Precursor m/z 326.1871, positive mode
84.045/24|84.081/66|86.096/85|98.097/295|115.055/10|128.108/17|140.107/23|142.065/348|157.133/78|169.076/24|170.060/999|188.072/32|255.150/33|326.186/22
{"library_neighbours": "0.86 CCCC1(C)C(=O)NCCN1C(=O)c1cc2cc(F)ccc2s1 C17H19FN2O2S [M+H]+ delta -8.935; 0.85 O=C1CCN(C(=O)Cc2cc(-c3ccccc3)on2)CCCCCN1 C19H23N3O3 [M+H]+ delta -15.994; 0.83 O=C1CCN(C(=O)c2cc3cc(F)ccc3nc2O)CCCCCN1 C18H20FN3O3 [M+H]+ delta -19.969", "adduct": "[M+H]+", "formula": "C19H23N3O2", "groups": "amide; lactam; benzene ring; pyridine", "smiles": "O=C1CCN(C(=O)Cc2ccc3cccnc3c2)CCCCCN1", "instrument": "Bruker timsTOF Pro 2", "collision_energy": "40 eV", "ccs": "170.5"}
